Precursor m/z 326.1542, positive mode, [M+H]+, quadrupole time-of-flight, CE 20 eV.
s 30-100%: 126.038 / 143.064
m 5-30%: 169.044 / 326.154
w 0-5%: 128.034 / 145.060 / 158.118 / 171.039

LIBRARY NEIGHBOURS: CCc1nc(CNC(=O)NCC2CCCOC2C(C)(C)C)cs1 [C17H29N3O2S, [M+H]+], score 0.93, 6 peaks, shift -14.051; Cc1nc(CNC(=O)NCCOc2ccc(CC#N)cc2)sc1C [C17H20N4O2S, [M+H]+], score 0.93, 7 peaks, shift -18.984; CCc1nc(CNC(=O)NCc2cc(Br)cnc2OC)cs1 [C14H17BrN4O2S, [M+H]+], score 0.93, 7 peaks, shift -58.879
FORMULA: C15H23N3O3S
PRECURSOR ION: C15H24N3O3S+
RDBE: 6
GROUPS: urea, thiazole
SMILES: CCc1nc(CNC(=O)NC2CCOC3(CCOC3)C2)cs1
NAME: 1-{2,6-dioxaspiro[4.5]decan-9-yl}-3-[(2-ethyl-1,3-thiazol-4-yl)methyl]urea
